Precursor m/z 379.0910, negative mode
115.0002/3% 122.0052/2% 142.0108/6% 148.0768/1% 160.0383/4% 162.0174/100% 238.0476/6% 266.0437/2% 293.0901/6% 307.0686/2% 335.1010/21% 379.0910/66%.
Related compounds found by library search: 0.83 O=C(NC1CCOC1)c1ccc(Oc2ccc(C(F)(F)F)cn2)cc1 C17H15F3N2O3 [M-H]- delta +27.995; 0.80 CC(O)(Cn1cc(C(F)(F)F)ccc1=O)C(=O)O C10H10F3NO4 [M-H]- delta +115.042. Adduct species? [M-H]-. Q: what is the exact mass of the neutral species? 380.0984. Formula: C18H15F3N2O4. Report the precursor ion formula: C18H14F3N2O4-. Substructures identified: carboxylic acid; amide; benzene ring; pyridine; pyrrolidine; trifluoromethyl. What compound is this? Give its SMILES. c1nc(Oc2ccc(C(=O)N3CCCC3C(=O)O)cc2)ccc1C(F)(F)F. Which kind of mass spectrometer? Bruker timsTOF Pro 2. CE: 20/40/60 eV combined. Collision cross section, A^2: 191.0.
